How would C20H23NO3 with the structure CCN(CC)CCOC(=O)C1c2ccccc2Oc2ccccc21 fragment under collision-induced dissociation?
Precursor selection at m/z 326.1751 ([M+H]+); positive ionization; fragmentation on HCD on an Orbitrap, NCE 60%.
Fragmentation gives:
above 30% of base peak: 181.065 [C13H9O+]
5-30%: 100.112 [C6H14N+]; 72.080 [C4H10N+]; 133.064 [C9H9O+]; 44.049 [C2H6N+]; 105.069 [C8H9+]
